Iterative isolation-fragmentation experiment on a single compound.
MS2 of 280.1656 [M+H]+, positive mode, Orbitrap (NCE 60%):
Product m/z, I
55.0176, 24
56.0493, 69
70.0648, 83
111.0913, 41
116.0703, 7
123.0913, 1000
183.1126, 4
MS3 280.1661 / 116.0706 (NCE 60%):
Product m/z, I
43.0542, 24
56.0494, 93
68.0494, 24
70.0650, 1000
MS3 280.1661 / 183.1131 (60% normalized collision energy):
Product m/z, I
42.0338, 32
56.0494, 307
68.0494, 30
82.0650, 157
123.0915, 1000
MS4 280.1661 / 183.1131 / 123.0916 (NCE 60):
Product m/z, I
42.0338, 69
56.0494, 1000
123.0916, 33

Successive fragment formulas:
C14H22N3O3+, minus C9H12N2O gives C5H10NO2+
Which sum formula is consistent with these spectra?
C14H21N3O3
Identify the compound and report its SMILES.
C1CC(C(=O)O)N(C(=O)CCc2c(C)nn(C)c2C)C1
